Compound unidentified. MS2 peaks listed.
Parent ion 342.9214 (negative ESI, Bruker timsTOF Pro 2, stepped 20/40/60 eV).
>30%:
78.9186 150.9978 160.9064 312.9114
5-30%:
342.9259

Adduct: [M-H]-
Precursor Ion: C11H8BrN2O2S2-
Fragments: 312.9114 C10H6BrN2OS2-; 160.9064 C4H2BrS-; 150.9978 C6H3N2OS-; 78.9186 Br-
Formula: C11H9BrN2O2S2
Name: 3-bromo-N-{4H,6H,7H-pyrano[4,3-d][1,3]thiazol-2-yl}thiophene-2-carboxamide
Smiles: C1COCc2sc(NC(=O)c3sccc3Br)nc21
